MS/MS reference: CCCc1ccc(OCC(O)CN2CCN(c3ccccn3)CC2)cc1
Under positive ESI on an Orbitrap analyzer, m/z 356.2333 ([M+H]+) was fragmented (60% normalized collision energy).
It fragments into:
Abundant [over 30%]: [121.076 [C7H9N2+]]
Less abundant [5 to 30%]: [147.091 [C9H11N2+], 96.044 [C5H6NO+], 56.049 [C3H6N+]]
Low abundance [up to 5%]: [100.075 [C5H10NO+], 94.065 [C6H8N+], 119.060 [C7H7N2+]]
